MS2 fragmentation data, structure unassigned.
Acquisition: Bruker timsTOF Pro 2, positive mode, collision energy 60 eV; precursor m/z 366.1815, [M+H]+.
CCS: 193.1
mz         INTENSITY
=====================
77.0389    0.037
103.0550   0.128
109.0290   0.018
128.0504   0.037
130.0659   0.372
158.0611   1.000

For [M+H]+ the neutral molecule weighs 366.1815 - 1.0073 = 365.1742.
There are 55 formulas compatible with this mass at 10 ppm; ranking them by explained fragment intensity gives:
C21H23N3O3 +0.8 ppm, 100%
C18H24FN3O4 -2.4 ppm, 100%
C15H24N7O2P +3.6 ppm, 100%
Coverage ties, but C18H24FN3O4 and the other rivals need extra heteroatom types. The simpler C21H23N3O3 is right (+0.8 ppm; RDBE 12).
Here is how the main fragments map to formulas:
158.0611 C10H8NO+, loss of C11H16N2O2
130.0659 C9H8N+, loss of C12H16N2O3; indolylmethyl (quinolinium)
128.0504 C9H6N+, loss of C12H18N2O3
77.0389 C6H5+, loss of C15H19N3O3; phenyl
Interpreted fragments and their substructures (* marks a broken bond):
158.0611 *C(=O)c1cn(C)c2ccccc12
130.0659 *c1cn(C)c2ccccc12
128.0504 *c1cn(C)c2ccccc12
Assigned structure Cc1occc1C(=O)NC1CCN(C(=O)c2cn(C)c3ccccc23)CC1; molecular formula C21H23N3O3.
